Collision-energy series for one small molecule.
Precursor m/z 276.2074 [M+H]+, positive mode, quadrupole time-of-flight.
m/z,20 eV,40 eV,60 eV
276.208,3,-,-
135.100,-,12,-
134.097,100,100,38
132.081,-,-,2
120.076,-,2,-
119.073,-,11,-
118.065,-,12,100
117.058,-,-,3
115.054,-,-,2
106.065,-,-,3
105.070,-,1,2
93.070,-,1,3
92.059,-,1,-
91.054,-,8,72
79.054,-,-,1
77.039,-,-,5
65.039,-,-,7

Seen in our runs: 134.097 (C9H12N+) tops the low-energy scan, 118.065 (C8H8N+) tops the high-energy scan.
Q: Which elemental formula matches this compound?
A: C16H25N3O
Q: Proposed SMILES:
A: CN(C)c1ccccc1CNC1(C(N)=O)CCCCC1
